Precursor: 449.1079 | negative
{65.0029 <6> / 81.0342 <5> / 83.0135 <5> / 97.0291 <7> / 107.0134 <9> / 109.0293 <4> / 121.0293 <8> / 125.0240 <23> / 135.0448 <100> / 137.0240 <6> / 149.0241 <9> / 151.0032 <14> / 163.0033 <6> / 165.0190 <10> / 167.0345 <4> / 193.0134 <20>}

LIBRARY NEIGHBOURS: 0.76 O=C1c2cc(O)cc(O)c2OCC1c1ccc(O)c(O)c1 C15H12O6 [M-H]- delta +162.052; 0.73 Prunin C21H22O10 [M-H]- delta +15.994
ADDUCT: [M-H]-
FORMULA: C21H22O11
FRAGMENTS: 193.0134 C9H5O5-; 135.0448 C8H7O2-; 125.0240 C6H5O3-
SMILES: O=C1CC(c2ccc(O)c(O)c2)Oc2cc(O)c(C3OC(CO)C(O)C(O)C3O)c(O)c21
NAME: 2-(3,4-dihydroxyphenyl)-5,7-dihydroxy-6-[3,4,5-trihydroxy-6-(hydroxymethyl)oxan-2-yl]-2,3-dihydrochromen-4-one
REPORTED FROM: Aspalathus linearis
INSTRUMENT: Orbitrap ID-X
COLLISION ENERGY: NCE 60
